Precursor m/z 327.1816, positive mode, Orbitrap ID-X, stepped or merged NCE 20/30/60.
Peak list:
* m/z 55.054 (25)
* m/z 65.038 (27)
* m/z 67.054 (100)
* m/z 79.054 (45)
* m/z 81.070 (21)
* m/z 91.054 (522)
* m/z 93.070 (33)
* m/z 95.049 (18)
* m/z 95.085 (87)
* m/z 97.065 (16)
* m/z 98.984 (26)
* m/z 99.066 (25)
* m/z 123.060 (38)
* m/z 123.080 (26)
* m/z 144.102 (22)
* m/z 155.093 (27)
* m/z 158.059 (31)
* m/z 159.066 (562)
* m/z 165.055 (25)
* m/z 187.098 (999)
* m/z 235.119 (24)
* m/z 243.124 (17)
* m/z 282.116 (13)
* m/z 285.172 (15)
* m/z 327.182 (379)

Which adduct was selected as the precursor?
[M+H]+
Q: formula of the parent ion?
C18H23N4O2+
m/z 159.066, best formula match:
C8H7N4+
Mass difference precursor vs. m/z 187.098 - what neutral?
C8H12O2
Which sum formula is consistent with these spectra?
C18H22N4O2
What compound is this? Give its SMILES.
n1(CC)c(NC(=O)CCC2CCOCC2)nc2cc(C#N)ccc21
